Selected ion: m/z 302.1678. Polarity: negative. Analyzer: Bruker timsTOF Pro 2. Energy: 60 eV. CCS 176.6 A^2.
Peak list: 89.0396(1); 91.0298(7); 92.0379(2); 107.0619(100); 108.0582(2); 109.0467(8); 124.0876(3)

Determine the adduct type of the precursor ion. [M-H]-. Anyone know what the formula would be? C17H22FN3O. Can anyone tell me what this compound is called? 4-(3-fluorophenyl)-N-[2-(1H-imidazol-2-yl)propan-2-yl]-3-methylbutanamide. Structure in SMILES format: CC(CC(=O)NC(C)(C)c1ncc[nH]1)Cc1cccc(F)c1.
